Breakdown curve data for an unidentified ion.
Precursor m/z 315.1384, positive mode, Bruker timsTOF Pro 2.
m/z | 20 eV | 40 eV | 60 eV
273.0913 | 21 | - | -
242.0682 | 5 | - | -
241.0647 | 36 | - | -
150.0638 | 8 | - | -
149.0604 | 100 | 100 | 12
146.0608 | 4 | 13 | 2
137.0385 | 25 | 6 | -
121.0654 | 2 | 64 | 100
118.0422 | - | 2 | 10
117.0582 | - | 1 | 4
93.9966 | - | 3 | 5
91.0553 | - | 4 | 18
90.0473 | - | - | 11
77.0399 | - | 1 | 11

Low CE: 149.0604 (C9H9O2+) most intense. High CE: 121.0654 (C8H9O+) most intense.
ADDUCT: [M+H]+
FORMULA: C14H22N2O4S
SMILES: COC(=O)c1ccc(CN(C)S(=O)(=O)N(C)C(C)C)cc1
NAME: methyl 4-({methyl[methyl(propan-2-yl)sulfamoyl]amino}methyl)benzoate
